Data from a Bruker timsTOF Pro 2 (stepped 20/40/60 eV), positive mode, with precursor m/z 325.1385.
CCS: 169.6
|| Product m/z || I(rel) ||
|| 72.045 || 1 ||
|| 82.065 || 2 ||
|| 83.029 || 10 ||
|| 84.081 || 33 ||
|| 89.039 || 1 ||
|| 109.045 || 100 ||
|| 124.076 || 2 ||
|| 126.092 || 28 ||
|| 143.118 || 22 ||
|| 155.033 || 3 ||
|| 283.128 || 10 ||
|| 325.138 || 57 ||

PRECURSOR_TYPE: [M+H]+. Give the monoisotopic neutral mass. 324.1308. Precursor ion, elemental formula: C16H22FN2O2S+. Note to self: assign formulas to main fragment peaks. 283.128 C14H20FN2OS+; 143.118 C7H15N2O+; 126.092 C7H12NO+; 109.045 C7H6F+; 84.081 C5H10N+. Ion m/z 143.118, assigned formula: C7H15N2O+. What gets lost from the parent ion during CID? C2H2O (ketene) to 283.128. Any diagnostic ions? 109.045 = fluorobenzyl; 84.081 = tetrahydropyridinium (piperidine type). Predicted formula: C16H21FN2O2S. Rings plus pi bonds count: 7. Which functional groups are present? amide, thioether, benzene ring, piperidine, aryl fluoride. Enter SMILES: CC(=O)N1CCC(NC(=O)CSCc2cccc(F)c2)CC1. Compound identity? N-(1-acetylpiperidin-4-yl)-2-{[(3-fluorophenyl)methyl]sulfanyl}acetamide.
